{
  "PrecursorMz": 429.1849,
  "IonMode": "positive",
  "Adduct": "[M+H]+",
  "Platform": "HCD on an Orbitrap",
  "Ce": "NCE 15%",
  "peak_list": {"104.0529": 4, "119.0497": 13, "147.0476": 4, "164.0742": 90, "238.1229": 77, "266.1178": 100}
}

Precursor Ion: C23H29N2O4S+
Formula: C23H28N2O4S
Rdbe: 11
Groups: ester; amide; methoxy; thioether; benzene ring
Smiles: COC(=O)C(CCSC)NC(=O)C(Cc1ccccc1)NC(=O)c1ccc(C)cc1
